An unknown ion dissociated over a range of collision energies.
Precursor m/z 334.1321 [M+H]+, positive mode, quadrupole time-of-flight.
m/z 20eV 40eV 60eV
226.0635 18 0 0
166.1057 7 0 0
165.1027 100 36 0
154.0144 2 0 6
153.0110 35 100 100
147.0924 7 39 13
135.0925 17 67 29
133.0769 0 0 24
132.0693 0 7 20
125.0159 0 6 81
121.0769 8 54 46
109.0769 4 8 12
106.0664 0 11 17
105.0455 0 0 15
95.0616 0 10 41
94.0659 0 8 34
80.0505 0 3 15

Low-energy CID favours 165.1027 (C9H13N2O+), whereas high-energy CID favours 153.0110 (C8H6ClO+).
Molecular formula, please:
C17H20ClN3O2
Tentative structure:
Cc1ccc(C(=O)NC2CCOC(c3cnn(C)c3)C2)c(Cl)c1
